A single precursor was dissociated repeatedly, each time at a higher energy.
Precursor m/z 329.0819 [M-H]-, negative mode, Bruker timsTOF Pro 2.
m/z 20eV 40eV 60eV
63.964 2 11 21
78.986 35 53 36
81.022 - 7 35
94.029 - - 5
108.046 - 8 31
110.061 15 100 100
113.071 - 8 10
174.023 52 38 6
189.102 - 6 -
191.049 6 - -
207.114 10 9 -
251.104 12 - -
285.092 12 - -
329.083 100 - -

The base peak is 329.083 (C13H17N2O6S-) when the collision energy is low and 110.061 (C6H8NO-) when it is high.
- Formula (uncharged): C13H18N2O6S
- 2D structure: Cc1oc(CNC(=O)C2CCCN2S(C)(=O)=O)cc1C(=O)O
